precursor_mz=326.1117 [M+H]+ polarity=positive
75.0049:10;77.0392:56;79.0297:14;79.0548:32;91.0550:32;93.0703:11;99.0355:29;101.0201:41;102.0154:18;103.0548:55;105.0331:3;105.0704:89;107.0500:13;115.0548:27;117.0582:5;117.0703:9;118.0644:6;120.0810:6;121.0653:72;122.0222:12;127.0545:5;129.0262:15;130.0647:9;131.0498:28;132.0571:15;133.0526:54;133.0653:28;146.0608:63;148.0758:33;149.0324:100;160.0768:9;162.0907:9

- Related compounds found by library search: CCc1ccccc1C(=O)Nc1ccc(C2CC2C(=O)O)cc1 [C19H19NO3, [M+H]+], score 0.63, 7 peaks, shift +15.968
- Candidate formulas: C8H14F3N9S (-0.2 ppm), C15H14F3N3O2 (+1.9 ppm), C8H19F4N5S2 (+8.1 ppm); 58 CHNOPSFCl formulas within 10 ppm
- Provide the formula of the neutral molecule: C15H14F3N3O2
- Assigned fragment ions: 149.0324 C5H4F3N2+, 121.0653 C8H9O+, 105.0704 C8H9+
- Enter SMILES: N1(C(=O)Cn2ccc(C(F)(F)F)n2)CCc2ccc(O)cc2C1
- Instrument: Bruker timsTOF Pro 2
- Collision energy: 60 eV
- Collision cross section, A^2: 176.2
